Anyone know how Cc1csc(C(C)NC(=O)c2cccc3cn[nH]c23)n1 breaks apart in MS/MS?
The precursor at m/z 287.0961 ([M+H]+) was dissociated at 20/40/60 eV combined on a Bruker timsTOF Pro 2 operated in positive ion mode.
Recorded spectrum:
  73.0116; 3
  90.0347; 25
  117.0455; 26 "C7H5N2+"
  126.0382; 100 "C6H8NS+"
  145.0405; 87 "C8H5N2O+"
  162.0667; 8 "C8H8N3O+"
  287.0967; 16 "C14H15N4OS+"
